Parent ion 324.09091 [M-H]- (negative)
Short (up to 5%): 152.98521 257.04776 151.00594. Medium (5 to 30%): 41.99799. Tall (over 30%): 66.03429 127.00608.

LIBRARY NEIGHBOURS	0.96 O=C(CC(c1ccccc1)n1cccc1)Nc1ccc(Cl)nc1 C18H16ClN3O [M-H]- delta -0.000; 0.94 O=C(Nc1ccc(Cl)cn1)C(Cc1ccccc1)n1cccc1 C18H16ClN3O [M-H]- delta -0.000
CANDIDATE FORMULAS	C18H16ClN3O (0.0 ppm), C9H17F5N3O2P (+1.0 ppm), C16H12FN5O2 (+2.1 ppm), C9H20N5O4PS (+2.5 ppm); 27 CHNOPSFCl formulas within 5 ppm
FORMULA	C18H16ClN3O
FRAGMENTS	66.03429 C4H4N-; 41.99799 CNO-
GROUPS	amide; benzene ring; pyridine; aryl chloride
SMILES	O=C(CC(c1ccccc1)n1cccc1)Nc1ccc(Cl)cn1
INSTRUMENT	Orbitrap ID-X
COLLISION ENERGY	NCE 60%
